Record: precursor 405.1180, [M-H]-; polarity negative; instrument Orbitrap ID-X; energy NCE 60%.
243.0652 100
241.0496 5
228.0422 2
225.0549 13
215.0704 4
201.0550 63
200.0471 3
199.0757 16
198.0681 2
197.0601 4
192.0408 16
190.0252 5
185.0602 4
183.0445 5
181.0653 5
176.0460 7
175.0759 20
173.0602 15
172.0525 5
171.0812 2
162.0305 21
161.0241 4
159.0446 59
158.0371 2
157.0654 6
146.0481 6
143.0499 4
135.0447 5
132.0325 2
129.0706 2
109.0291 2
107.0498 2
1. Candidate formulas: C14H31O7PS2 (+1.0 ppm), C24H20ClFN2O (+1.1 ppm), C20H22O9 (-2.7 ppm), C18H21F3O7 (+3.3 ppm); 90 CHNOPSFCl formulas within 5 ppm
2. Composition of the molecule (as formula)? C20H22O9
3. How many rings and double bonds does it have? 10
4. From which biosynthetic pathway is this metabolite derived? Shikimates and Phenylpropanoids; Stilbenoids
5. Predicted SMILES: OCC1OC(Oc2cc(O)cc(C=Cc3ccc(O)c(O)c3)c2)C(O)C(O)C1O
6. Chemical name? Astringin
7. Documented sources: Picea glauca, Vitis vinifera, Picea abies, Picea sitchensis and 4 more
